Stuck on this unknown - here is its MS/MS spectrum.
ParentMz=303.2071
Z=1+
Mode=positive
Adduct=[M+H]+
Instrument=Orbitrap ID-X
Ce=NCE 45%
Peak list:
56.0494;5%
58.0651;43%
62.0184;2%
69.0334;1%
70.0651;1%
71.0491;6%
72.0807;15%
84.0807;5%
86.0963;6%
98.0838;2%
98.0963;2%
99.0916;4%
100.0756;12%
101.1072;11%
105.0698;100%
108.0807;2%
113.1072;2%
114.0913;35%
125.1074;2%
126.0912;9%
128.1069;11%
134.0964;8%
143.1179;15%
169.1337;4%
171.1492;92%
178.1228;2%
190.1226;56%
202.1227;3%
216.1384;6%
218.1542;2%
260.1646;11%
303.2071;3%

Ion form [M+H]+; neutral M computed as 303.2071 - 1.0073 = 302.1998.
We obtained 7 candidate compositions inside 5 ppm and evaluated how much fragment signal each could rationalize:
C11H26N8S -1.0 ppm, 46%
C18H26N2O2 +1.3 ppm, 100%
C15H27FN2O3 -2.5 ppm, 60%
C18H26N2O2 is favoured by the fragmentation data (+1.3 ppm; RDBE 7).
Fragment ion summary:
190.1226 C12H16NO+, loss of C6H11NO
171.1492 C9H19N2O+, loss of C9H8O
143.1179 C7H15N2O+, loss of C11H12O
128.1069 C7H14NO+, loss of C11H13NO
114.0913 C6H12NO+, loss of C12H15NO
105.0698 C8H9+, loss of C10H18N2O2
100.0756 C5H10NO+, loss of C13H17NO
72.0807 C4H10N+, loss of C14H17NO2
58.0651 C3H8N+, loss of C15H19NO2
Structural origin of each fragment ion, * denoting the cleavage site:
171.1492 *N1CCCN(C2CCOC2)CC1
143.1179 *CC(=O)N1CCCN(*)CC1
105.0698 *Cc1cccc(C)c1
Match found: C18H26N2O2 / Cc1cccc(CC(=O)N2CCCN(C3CCOC3)CC2)c1
